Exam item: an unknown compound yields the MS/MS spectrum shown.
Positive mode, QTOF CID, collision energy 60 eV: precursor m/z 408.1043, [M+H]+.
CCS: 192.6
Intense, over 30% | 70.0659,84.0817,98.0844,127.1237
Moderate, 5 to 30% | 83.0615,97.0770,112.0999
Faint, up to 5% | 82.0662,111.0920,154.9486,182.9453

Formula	C17H22BrN5O2
Smiles	CCN1CCN(CC(=O)NCc2noc(-c3cccc(Br)c3)n2)CC1
